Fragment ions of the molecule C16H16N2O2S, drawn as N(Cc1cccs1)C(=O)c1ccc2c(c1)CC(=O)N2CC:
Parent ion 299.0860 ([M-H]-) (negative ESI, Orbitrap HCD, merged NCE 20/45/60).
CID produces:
# Big peaks [over 30%]
299.086 [C16H15N2O2S-]	271.054 [C14H11N2O2S-]	132.045 [C8H6NO-]
# Mid-size peaks [5 to 30%]
160.076 [C10H10NO-]	41.998 [CNO-]	131.037 [C8H5NO-]	159.068 [C10H9NO-]	270.046 [C14H10N2O2S-]
# Small peaks [up to 5%]
111.002
